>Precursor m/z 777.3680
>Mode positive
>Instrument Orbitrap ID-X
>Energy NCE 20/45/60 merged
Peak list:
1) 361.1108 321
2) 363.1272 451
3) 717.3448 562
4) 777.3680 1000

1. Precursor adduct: [M+Na]+
2. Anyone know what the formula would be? C38H58O15
3. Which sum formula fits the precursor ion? C38H58NaO15+
4. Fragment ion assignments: 717.3448 C36H54NaO13+; 363.1272 C13H24NaO10+; 361.1108 C13H22NaO10+
5. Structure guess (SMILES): COC1C(O)C(C)OC(OC2C(CO)OC(OC3CC4CCC5C(CCC6(C)C(C7=CC(=O)OC7)CCC56O)C4(C)C(OC(C)=O)C3)C(O)C2O)C1O
